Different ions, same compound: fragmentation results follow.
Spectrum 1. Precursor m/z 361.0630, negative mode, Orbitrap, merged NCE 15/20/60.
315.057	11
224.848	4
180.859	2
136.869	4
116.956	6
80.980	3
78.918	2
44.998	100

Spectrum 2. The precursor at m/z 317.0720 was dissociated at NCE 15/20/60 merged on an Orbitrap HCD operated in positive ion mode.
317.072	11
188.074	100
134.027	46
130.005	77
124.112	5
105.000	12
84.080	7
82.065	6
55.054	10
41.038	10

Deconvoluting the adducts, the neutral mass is 316.0648 from 361.0630 as [M+HCOO]-, 316.0647 from 317.0720 as [M+H]+.
FORMULA: C13H17ClN2O3S
FRAGMENTS: from the [M+HCOO]- precursor, 315.057 C13H16ClN2O3S-
SMILES: O=S(=O)(C1CC1)N1CCC(Oc2ccncc2Cl)CC1
